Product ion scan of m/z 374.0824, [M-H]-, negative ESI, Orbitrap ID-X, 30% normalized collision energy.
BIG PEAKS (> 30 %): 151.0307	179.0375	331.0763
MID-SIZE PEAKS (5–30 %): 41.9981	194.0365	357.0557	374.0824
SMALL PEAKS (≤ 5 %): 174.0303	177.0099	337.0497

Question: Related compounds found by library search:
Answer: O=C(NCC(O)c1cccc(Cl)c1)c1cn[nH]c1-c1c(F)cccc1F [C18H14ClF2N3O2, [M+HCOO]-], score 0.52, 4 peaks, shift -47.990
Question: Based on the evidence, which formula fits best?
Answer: C17H15ClFN5O2
Question: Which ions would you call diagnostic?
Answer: 41.9981 = cyanate
Question: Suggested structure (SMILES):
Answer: CCc1nc2ccc(Cl)cn2c1C(=O)Nc1ccc(F)c(NC(N)=O)c1
